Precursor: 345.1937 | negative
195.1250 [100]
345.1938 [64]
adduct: [M-H]-
formula: C18H26N4O3
fragments: 195.1250 C9H15N4O-
smiles: O1CCN(C(=O)C(C)c2cc(C)oc2C)CC1c1nc(C(C)C)n[nH]1
name: 2-(2,5-dimethylfuran-3-yl)-1-{2-[3-(propan-2-yl)-1H-1,2,4-triazol-5-yl]morpholin-4-yl}propan-1-one
instrument: Bruker timsTOF Pro 2
collision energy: 20 eV
ccs: 188.9
